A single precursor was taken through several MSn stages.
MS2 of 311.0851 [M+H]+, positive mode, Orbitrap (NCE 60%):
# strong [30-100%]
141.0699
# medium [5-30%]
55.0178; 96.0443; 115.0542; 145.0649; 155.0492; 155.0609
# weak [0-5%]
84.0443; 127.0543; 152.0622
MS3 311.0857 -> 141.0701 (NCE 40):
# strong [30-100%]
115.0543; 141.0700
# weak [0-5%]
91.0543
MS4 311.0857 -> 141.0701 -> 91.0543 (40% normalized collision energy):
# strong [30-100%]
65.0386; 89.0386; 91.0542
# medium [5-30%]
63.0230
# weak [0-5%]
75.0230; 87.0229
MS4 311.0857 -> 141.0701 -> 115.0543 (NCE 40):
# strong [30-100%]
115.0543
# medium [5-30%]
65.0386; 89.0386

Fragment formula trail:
C17H15N2O2S+ -(C6H6N2O2S)-> C11H9+ -(C4H2)-> C7H7+
C17H15N2O2S+ -(C6H6N2O2S)-> C11H9+ -(C2H2)-> C9H7+
formula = C17H14N2O2S
smiles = Cc1cc(=O)nc(SCC(=O)c2cccc3ccccc23)[nH]1
